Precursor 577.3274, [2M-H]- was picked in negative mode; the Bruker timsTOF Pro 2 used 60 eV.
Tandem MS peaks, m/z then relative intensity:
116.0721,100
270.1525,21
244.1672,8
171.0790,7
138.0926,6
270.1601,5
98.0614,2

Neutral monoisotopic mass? 289.1678
Predicted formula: C17H23NO3
What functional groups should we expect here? carboxylic acid; amide; benzene ring
Output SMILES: CC(CCC(=O)O)NC(=O)CC1CC(c2ccccc2)C1
